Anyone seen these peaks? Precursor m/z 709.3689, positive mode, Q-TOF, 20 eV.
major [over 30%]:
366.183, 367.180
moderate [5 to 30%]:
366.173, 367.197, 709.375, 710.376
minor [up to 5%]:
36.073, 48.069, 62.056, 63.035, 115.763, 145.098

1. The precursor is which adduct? [2M+Na]+
2. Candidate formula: C19H25N3O3
3. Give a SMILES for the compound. COCCn1ccc(C(=O)N2CC(C)CC2c2ccc(OC)cc2)n1
